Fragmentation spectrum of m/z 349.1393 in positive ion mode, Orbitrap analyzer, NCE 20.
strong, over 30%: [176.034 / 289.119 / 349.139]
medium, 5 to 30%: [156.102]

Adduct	[M+H]+
Formula	C17H20N2O6
Fragments	289.119 C15H17N2O4+, 176.034 C9H6NO3+, 156.102 C8H14NO2+
Smiles	COC(=O)C(O)C1CCN(C(=O)c2cccc3c2oc(=O)n3C)CC1
